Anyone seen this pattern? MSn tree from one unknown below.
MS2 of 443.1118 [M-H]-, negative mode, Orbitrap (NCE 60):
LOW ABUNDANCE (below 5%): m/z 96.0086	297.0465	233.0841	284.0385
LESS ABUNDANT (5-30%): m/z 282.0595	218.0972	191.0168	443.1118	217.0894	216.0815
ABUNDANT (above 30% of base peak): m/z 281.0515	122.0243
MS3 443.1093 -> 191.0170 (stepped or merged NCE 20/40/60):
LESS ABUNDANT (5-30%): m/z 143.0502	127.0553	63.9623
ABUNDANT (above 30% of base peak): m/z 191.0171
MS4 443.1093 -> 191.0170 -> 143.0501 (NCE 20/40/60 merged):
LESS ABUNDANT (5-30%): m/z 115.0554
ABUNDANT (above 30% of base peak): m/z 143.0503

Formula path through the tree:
C22H23N2O4S2- -(C12H16N2O2S)-> C10H7O2S- -(OS)-> C10H7O-
- Based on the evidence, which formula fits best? C22H24N2O4S2
- Identify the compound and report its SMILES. O=S(=O)(Nc1ccc(S(=O)(=O)NC2CCCCC2)cc1)c1ccc2ccccc2c1
